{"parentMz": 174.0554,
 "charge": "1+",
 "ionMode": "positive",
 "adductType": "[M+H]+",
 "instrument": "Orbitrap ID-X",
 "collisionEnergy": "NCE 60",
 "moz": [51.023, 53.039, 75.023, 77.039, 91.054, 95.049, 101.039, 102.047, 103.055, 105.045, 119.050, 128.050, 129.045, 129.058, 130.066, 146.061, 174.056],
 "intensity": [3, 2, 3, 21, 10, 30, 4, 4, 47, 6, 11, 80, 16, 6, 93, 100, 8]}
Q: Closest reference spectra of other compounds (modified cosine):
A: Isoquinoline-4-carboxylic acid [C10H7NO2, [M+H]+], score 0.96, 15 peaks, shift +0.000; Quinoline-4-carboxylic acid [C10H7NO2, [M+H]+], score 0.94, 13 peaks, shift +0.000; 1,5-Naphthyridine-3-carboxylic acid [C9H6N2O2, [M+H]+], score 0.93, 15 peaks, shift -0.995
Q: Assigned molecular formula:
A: C10H7NO2
Q: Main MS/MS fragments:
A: 146.061 C9H8NO+, 130.066 C9H8N+, 129.058 C9H7N+, 128.050 C9H6N+, 77.039 C6H5+
Q: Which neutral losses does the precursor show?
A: CO (carbon monoxide) to 146.061; CO2 (carbon dioxide) to 130.066; CH2O2 (formic acid (or H2O + CO)) to 128.050
Q: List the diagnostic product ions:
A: 77.039 = phenyl
Q: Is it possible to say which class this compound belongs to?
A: Organoheterocyclic compounds / Quinolines and derivatives
Q: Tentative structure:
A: O=C(O)c1cnc2ccccc2c1
Q: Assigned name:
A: Quinoline-3-carboxylic acid
Q: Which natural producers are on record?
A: Portulaca oleracea
